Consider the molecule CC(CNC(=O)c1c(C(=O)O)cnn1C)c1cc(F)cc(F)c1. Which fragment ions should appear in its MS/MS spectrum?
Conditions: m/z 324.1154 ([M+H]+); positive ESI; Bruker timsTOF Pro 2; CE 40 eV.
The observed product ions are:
+++ (above 30% of base peak): 127.0360
++ (5-30%): 134.0354 83.0615 137.0348 109.0403
+ (below 5%): 82.0293 164.0462 152.0452 155.0673
